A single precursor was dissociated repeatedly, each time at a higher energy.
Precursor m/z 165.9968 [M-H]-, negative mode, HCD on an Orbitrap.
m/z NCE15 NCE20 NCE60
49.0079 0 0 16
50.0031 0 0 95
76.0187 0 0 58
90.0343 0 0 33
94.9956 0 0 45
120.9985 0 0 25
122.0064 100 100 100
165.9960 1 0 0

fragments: 122.0064 C6H4NS-; 120.9985 C6H3NS-; 94.9956 C5H3S-
formula: C7H5NO2S
smiles: N#CCc1ccsc1C(=O)O
name: 3-(cyanomethyl)thiophene-2-carboxylic acid
